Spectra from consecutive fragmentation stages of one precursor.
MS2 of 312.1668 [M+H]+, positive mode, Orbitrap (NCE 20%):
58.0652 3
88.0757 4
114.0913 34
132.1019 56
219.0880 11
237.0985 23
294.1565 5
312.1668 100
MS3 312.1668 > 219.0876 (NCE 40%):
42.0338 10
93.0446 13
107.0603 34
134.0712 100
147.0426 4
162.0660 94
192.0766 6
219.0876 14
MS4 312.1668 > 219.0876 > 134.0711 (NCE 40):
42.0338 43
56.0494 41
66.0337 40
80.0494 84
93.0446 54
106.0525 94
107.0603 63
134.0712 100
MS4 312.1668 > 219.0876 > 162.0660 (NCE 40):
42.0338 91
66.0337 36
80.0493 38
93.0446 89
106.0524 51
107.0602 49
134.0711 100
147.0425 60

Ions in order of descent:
C13H22N5O4+ -(C3H11NO2)-> C10H11N4O2+ -(C2H3NO)-> C8H8N3O+
Formula	C13H21N5O4
Smiles	CN(CCO)CC(O)Cn1cnc2c1c(=O)n(C)c(=O)n2C
Name	Xanthinol
